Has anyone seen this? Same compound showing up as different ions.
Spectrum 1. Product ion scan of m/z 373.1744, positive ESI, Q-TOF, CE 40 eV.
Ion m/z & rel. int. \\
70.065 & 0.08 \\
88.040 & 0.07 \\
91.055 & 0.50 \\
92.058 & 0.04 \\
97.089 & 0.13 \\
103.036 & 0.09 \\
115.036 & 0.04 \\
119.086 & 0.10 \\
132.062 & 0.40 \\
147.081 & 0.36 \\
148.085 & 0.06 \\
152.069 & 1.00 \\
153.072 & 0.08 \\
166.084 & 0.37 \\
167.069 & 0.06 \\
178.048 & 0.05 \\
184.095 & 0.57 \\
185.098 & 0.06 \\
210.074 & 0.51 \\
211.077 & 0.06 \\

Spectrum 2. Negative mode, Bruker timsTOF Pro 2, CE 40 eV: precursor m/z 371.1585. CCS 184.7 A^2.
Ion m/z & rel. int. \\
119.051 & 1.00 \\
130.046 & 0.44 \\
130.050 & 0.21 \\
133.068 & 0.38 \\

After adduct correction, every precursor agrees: 372.1671 from 373.1744 as [M+H]+; 372.1658 from 371.1585 as [M-H]-.
{"formula": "C18H23F3N2O3", "fragments": "from the [M+H]+ precursor, 210.074 C8H11F3NO2+, 184.095 C7H13F3NO+, 152.069 C6H9F3N+, 132.062 C6H8F2N+, 91.055 C7H7+", "smiles": "COC1(C(F)(F)F)CCN(C(=O)NC(C)C2COc3ccccc32)CC1"}
